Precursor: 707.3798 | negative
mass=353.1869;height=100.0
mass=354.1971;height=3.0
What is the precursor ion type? [2M-H]-. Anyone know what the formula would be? C21H26N2O3. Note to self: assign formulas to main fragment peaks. 353.1869 C21H25N2O3-. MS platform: Bruker timsTOF Pro 2. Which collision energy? 20 eV. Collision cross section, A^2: 261.7.
